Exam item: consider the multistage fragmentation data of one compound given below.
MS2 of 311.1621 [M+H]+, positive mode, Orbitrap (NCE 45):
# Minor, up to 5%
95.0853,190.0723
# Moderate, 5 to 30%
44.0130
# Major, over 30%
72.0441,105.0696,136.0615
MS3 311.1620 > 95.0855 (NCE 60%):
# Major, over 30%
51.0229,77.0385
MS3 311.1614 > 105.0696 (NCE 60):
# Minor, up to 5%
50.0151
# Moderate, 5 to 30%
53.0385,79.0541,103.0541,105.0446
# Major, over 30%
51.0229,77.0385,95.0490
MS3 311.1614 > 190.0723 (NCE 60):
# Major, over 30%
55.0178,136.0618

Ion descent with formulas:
C16H19N6O+ -(C8H10N6O)-> C8H9+
C16H19N6O+ -(C8H11N)-> C8H8N5O+
Formula: C16H18N6O
Smiles: CC(NC(=O)CCn1cnc2c(N)ncnc21)c1ccccc1
